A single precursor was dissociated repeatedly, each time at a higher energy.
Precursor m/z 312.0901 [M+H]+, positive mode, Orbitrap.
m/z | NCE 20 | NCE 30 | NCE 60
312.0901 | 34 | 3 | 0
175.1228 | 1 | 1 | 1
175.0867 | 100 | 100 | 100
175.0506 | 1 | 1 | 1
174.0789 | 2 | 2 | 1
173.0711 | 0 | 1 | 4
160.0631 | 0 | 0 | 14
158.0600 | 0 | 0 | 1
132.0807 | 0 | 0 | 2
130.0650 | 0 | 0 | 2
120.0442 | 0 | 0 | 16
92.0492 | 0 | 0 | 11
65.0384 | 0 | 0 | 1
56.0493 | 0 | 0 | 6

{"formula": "C17H14ClN3O", "smiles": "CCc1nc2ccccc2c(=O)n1N=Cc1ccc(Cl)cc1"}
